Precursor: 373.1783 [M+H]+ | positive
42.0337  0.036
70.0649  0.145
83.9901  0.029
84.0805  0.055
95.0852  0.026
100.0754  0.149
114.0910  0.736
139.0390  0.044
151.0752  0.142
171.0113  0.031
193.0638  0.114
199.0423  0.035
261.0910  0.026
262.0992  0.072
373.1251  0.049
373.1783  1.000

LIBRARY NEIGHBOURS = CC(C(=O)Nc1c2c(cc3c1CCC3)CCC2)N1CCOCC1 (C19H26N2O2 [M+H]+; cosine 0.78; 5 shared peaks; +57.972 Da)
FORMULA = C17H28N2O5S
PRECURSOR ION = C17H29N2O5S+
FRAGMENTS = 193.0638 C6H13N2O3S+, 151.0752 C9H11O2+, 114.0910 C6H12NO+, 100.0754 C5H10NO+, 70.0649 C4H8N+
SMILES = CCOc1cc(S(=O)(=O)NCCN2CCOCC2)c(OCC)cc1C
INSTRUMENT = Orbitrap ID-X
COLLISION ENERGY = merged NCE 20/45/60
